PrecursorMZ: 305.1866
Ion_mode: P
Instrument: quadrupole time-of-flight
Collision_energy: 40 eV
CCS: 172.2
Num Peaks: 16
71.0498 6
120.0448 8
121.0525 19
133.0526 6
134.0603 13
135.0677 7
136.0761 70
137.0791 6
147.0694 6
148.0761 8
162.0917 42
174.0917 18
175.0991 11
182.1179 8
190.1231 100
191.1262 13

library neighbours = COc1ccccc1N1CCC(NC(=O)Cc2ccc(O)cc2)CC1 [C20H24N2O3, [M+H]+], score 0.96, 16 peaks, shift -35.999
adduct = [M+H]+
formula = C17H24N2O3
name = N-[1-(2-methoxyphenyl)piperidin-4-yl]oxolane-2-carboxamide
smiles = COc1ccccc1N1CCC(NC(=O)C2CCCO2)CC1
